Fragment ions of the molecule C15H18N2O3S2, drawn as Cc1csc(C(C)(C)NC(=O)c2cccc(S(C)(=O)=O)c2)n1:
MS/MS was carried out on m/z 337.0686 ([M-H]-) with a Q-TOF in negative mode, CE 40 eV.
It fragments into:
big peaks (above 30% of base peak) at m/z 98.007 [C4H4NS-].
mid-size peaks (5-30%) at m/z 78.987 [CH3O2S-] / 155.018 [C7H7O2S-].
small peaks (below 5%) at m/z 63.963 [O2S-] / 70.997 / 92.028.
